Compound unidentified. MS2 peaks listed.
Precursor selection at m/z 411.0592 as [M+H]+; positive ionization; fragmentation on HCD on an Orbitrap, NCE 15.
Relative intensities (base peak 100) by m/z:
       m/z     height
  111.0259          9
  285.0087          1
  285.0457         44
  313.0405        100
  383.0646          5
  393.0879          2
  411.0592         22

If [M+H]+ is correct, the neutral compound is 411.0592 - 1.0073 = 410.0519 Da.
Formula: C18H19ClN2O3S2, -1.6 ppm, RDBE 10 (one of 136 candidates at 5 ppm).
Observed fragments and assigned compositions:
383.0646 C17H20ClN2O2S2+, loss of carbon monoxide (CO)
313.0405 C13H14ClN2O3S+, loss of C5H6S
285.0457 C12H14ClN2O2S+, loss of C6H6OS
111.0259 C6H7S+, loss of C12H13ClN2O3S
Structure: O=C1CN(CCc2cccs2)C2CS(=O)(=O)CC2N1c1ccc(Cl)cc1 (C18H19ClN2O3S2).
